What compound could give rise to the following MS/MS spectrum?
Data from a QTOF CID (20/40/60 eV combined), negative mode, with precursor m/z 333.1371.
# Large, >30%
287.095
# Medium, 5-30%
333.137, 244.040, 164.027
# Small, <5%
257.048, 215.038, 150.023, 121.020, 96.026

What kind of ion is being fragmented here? [M-H]-. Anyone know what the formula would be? C16H19FN4O3. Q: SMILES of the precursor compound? CCCCc1nc(NC(=O)c2cncc(F)c2)c(C(=O)OCC)[nH]1.
